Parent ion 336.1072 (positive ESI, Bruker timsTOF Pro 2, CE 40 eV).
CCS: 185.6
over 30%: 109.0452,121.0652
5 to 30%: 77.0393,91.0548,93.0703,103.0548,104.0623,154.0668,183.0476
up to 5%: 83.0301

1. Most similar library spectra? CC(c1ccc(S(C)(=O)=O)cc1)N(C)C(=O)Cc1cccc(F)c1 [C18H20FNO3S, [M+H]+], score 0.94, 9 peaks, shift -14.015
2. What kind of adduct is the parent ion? [M+H]+
3. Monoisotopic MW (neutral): 335.0991
4. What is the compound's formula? C17H18FNO3S
5. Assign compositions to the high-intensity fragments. 183.0476 C9H11O2S+, 154.0668 C8H9FNO+, 121.0652 C8H9O+, 109.0452 C7H6F+, 93.0703 C7H9+
6. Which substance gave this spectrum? 2-(3-fluorophenyl)-N-[1-(4-methanesulfonylphenyl)ethyl]acetamide
7. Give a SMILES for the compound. C(C)(NC(=O)Cc1cccc(F)c1)c1ccc(S(C)(=O)=O)cc1
